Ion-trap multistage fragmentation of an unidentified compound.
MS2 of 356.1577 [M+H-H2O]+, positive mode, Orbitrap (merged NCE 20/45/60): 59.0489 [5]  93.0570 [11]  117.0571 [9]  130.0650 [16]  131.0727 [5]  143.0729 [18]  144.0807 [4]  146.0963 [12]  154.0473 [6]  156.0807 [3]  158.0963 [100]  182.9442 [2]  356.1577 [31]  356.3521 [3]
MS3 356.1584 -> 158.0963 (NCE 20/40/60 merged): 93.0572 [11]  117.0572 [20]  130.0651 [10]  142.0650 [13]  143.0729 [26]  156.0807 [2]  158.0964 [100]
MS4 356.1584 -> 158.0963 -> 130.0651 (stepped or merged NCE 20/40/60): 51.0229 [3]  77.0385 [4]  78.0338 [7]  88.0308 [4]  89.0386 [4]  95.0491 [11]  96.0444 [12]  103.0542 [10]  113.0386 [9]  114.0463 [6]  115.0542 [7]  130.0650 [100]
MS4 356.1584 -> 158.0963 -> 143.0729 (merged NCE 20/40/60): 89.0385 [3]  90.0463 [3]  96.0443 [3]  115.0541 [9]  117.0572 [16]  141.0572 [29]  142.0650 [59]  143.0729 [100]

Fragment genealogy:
C17H21F3N3O2+ -(C6H9F3N2O2)-> C11H12N+ -(C2H4)-> C9H8N+
C17H21F3N3O2+ -(C6H9F3N2O2)-> C11H12N+ -(CH3)-> C10H9N+
1. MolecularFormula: C17H22F3N3O3
2. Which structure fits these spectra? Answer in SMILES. CC(C)(NC(=O)C(F)(F)F)C(=O)N1CCC(O)(Cc2ccccn2)CC1
